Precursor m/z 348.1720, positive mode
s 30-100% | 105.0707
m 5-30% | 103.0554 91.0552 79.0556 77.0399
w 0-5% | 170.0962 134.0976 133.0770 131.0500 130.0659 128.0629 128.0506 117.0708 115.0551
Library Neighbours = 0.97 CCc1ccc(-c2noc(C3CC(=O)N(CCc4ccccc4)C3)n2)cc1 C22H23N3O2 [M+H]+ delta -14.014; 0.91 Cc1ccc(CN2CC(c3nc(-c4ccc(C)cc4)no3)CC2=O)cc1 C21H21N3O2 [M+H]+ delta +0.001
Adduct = [M+H]+
Neutral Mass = 347.1634
Formula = C21H21N3O2
Precursor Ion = C21H22N3O2+
Fragments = 117.0708 C9H9+, 115.0551 C9H7+, 105.0707 C8H9+, 103.0554 C8H7+, 91.0552 C7H7+, 79.0556 C6H7+, 77.0399 C6H5+
Smiles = C1C(c2nc(-c3ccc(C)cc3)no2)CC(=O)N1CCc1ccccc1
Instrument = Bruker timsTOF Pro 2
Collision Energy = 60 eV
